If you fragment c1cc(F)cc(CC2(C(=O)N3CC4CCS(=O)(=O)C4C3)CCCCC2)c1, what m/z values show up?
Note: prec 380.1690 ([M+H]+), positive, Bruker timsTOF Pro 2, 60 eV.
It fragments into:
strong (>30%): 109.0454 [C7H6F+]
medium (5-30%): 83.0301 103.0548 [C8H7+] 123.0612 [C8H8F+] 135.0610 [C9H8F+] 162.0591 [C6H12NO2S+]
weak (<5%): 81.0709 [C6H9+] 95.0863 [C7H11+] 115.0549 149.0771 [C10H10F+]
Collision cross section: 182.8
